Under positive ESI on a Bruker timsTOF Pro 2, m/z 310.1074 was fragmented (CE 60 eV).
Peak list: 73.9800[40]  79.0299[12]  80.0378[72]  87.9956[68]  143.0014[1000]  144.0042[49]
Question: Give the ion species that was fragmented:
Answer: [M+H]+
Question: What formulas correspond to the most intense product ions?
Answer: 143.0014 C5H4ClN2O+, 80.0378 C4H4N2+
Question: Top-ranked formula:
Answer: C13H16ClN5O2
Question: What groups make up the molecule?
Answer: amide; pyrazole; aryl chloride
Question: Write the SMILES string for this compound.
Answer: Cn1cc(Cl)c(C(=O)NC2CCCC2Oc2cn[nH]c2)n1
